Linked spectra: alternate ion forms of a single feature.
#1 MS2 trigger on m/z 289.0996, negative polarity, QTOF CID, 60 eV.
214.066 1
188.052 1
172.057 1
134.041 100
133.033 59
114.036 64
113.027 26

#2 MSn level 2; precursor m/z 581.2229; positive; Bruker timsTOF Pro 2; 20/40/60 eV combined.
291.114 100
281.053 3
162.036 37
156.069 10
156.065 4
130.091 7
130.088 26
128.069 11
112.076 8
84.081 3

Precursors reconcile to 290.1069 from 289.0996 as [M-H]-; 290.1078 from 581.2229 as [2M+H]+.
Q: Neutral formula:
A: C15H15FN2O3
Q: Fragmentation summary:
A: from the [2M+H]+ precursor, 291.114 C15H16FN2O3+, 156.065 C7H10NO3+, 130.088 C6H12NO2+, 128.069 C6H10NO2+, 112.076 C6H10NO+
Q: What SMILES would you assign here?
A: OC(=O)C1CCN(C(=O)c2cc3c(F)cccc3[nH]2)CC1
